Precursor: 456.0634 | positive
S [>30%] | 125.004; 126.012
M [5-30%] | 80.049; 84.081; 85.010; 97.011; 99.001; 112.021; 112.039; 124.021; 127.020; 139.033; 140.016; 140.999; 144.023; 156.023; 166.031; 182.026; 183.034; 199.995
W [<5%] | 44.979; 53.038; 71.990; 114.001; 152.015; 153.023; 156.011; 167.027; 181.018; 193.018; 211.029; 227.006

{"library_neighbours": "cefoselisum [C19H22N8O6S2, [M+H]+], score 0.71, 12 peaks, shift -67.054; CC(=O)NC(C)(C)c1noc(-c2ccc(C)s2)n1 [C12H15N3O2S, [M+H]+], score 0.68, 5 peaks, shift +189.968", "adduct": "[M+H]+", "candidate_formulas": "C18H14N7O4PS (-1.0 ppm), C16H17N5O7S2 (-1.8 ppm), C18H11FN7O5P (+3.9 ppm); 180 CHNOPSFCl formulas within 5 ppm", "formula": "C16H17N5O7S2", "rdbe": "11", "class": "Lactams / Beta lactams", "np_class": "Amino acids and Peptides > β-lactams", "name": "cefotaxime", "smiles": "CON=C(C(=O)NC1C(=O)N2C(C(=O)O)=C(COC(C)=O)CSC12)c1csc(N)n1", "reported_from": "Melodinus khasianus, Melodinus cochinchinensis", "instrument": "Orbitrap ID-X", "collision_energy": "60% (normalized)"}
